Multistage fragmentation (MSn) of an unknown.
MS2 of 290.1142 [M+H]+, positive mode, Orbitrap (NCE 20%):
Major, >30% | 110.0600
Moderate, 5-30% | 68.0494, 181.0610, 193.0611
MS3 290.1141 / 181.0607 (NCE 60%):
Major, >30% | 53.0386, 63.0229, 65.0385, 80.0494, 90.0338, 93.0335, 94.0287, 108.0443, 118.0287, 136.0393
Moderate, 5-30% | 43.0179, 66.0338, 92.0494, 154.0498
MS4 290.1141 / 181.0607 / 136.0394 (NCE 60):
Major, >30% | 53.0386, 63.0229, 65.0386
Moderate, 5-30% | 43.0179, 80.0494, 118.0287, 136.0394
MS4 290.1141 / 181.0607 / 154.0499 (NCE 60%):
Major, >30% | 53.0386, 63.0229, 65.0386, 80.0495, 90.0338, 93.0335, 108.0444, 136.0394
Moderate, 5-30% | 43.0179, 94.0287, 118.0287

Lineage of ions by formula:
C14H16N3O4+, minus C6H7NO gives C8H9N2O3+, minus CH3NO gives C7H6NO2+
C14H16N3O4+, minus C6H7NO gives C8H9N2O3+, minus CHN gives C7H8NO3+
Write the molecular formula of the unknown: C14H15N3O4. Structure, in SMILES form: c1(C)noc(C)c1CNC(=O)c1ccc(C(=O)O)c(C)n1.
